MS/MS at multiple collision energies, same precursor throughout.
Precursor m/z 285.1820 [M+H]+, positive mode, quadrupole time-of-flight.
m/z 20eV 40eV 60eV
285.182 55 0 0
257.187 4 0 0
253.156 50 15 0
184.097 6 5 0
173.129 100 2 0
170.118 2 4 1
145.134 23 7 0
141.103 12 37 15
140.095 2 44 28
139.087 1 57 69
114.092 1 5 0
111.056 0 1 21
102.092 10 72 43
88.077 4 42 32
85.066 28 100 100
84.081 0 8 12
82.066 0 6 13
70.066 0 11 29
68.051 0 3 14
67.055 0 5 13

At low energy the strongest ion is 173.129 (C8H17N2O2+), but at high energy 85.066 (C5H9O+) outgrows it.
fragments	253.156 C13H21N2O3+; 173.129 C8H17N2O2+; 145.134 C7H17N2O+; 141.103 C7H13N2O+; 140.095 C7H12N2O+; 139.087 C7H11N2O+; 111.056 C5H7N2O+; 102.092 C5H12NO+
formula	C14H24N2O4
smiles	COCCN1CCCN(C(=O)C2OCCC2C)CC1=O
